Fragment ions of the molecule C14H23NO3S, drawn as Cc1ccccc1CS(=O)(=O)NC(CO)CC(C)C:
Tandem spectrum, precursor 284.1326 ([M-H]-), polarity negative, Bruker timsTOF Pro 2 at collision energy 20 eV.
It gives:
284.1327|1.00(C14H22NO3S-) 180.0697|0.36(C6H14NO3S-) 162.0590|0.06(C6H12NO2S-) 148.0438|0.23(C5H10NO2S-) 132.0490|0.37(C5H10NOS-) 116.1081|0.06(C6H14NO-) 64.9708|0.07(HO2S-) 63.9632|0.07(O2S-)
